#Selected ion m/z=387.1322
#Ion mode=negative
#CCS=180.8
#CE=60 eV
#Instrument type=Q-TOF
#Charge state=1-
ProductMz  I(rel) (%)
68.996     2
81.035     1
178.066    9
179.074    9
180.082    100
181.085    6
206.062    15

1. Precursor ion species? [M-H]-
2. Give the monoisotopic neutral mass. 388.1399
3. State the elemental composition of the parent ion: C21H18F3N2O2-
4. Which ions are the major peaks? 180.082 C13H10N-, 179.074 C13H9N-, 178.066 C13H8N-
5. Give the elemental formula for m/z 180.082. C13H10N-
6. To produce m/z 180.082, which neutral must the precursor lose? C8H8F3NO2
7. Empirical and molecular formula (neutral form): C21H19F3N2O2
8. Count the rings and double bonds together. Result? 12
9. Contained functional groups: amide; alcohol; benzene ring; indole; piperidine; pyrrolidine; trifluoromethyl
10. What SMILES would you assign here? O=C(Cc1cccc2c1[nH]c1ccccc12)N1CC2CC1CC2(O)C(F)(F)F
